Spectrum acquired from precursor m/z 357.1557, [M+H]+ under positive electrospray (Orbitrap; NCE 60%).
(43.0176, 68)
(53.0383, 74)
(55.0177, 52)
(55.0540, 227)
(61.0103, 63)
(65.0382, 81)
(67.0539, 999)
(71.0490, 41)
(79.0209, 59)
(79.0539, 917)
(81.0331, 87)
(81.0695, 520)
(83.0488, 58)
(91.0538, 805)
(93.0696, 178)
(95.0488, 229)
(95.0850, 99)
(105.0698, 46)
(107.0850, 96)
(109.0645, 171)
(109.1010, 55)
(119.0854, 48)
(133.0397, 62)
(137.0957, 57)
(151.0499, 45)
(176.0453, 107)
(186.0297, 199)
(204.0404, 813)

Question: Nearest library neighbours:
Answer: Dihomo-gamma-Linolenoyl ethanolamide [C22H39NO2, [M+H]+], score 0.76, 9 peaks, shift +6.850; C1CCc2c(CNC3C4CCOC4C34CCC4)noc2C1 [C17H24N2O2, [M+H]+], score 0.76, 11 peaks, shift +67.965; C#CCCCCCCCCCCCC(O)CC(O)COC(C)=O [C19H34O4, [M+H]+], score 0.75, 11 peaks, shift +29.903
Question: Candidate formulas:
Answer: C18H20N4O4 (-0.1 ppm), C11H20N10O2S (-2.0 ppm), C11H26ClN6O3P (-2.3 ppm), C19H16N8 (-3.8 ppm); 37 CHNOPSFCl formulas within 5 ppm
Question: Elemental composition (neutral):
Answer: C18H20N4O4
Question: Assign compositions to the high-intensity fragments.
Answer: 204.0404 C9H6N3O3+; 186.0297 C9H4N3O2+; 95.0488 C6H7O+; 91.0538 C7H7+; 81.0695 C6H9+; 79.0539 C6H7+; 67.0539 C5H7+; 55.0540 C4H7+
Question: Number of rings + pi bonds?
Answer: 11
Question: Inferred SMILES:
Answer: Cc1cc(C(=O)NC2C3CCOC3C23CCC3)nc2[nH]c(=O)[nH]c(=O)c12
